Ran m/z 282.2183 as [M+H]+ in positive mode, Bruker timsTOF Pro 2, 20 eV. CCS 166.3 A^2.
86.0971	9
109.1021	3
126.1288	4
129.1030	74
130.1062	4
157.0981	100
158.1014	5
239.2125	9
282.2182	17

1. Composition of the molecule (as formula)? C15H27N3O2
2. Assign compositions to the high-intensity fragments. 239.2125 C14H27N2O+; 157.0981 C7H13N2O2+; 129.1030 C6H13N2O+; 126.1288 C8H16N+; 86.0971 C5H12N+
3. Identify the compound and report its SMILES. CC(C)(C)C(NC(N)=O)C(=O)N1CC(C)(C)C1C1CC1
